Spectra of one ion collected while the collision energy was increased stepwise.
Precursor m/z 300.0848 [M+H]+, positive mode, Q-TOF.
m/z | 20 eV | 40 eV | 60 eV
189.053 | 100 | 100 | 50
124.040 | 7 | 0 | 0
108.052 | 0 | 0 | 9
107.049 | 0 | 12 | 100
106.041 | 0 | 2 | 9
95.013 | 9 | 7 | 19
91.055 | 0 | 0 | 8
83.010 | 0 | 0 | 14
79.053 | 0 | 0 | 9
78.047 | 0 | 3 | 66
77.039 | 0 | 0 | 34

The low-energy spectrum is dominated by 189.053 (C9H8F3O+), the high-energy spectrum by 107.049 (C7H7O+).
1. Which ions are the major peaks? 189.053 C9H8F3O+; 107.049 C7H7O+; 95.013 C5H3O2+; 83.010 C2H2F3+; 78.047 C6H6+; 77.039 C6H5+
2. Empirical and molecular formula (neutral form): C14H12F3NO3
3. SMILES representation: O=C(NCc1ccc(OCC(F)(F)F)cc1)c1ccco1
